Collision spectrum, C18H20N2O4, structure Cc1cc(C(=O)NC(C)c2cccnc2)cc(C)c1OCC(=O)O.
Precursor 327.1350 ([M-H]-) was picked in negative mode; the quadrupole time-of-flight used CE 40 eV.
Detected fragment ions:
abundant (>30%):
121.066	269.130
less abundant (5-30%):
120.058	148.053	163.064
low abundance (<5%):
236.096
Ion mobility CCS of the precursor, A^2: 181.5
